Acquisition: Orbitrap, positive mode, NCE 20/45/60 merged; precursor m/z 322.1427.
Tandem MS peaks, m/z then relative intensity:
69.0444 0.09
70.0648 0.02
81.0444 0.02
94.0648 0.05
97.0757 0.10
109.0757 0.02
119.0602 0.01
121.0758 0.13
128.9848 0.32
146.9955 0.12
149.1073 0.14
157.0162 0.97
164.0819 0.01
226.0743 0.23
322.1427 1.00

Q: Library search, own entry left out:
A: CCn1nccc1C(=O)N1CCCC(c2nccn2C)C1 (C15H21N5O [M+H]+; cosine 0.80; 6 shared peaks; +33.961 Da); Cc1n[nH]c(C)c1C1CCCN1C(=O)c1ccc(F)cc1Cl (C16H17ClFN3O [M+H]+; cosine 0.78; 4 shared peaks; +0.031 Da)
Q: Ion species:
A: [M+H]+
Q: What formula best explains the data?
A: C15H20ClN5O
Q: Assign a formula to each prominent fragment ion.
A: 226.0743 C10H13ClN3O+, 157.0162 C6H6ClN2O+, 149.1073 C9H13N2+, 128.9848 C4H2ClN2O+, 121.0758 C7H9N2+
Q: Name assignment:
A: 5-[1-(4-CHLORO-1-ETHYL-1H-PYRAZOLE-5-CARBONYL)PYRROLIDIN-2-YL]-1-ETHYL-1H-PYRAZOLE
Q: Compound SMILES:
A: CCn1nccc1C1CCCN1C(=O)c1c(Cl)cnn1CC
